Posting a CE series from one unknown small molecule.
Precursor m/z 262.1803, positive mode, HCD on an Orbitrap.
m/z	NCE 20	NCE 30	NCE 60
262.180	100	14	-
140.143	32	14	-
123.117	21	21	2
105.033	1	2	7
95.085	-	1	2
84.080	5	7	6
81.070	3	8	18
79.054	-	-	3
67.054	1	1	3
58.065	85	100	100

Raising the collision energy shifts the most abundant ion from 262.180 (C16H24NO2+) to 58.065 (C3H8N+).
Question: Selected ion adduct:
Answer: [M+H]+
Question: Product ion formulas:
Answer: 140.143 C9H18N+, 123.117 C9H15+, 81.070 C6H9+, 58.065 C3H8N+
Question: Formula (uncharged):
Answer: C16H23NO2
Question: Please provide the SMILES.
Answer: CC1(C)CC(OC(=O)c2ccccc2)CC(C)(C)N1
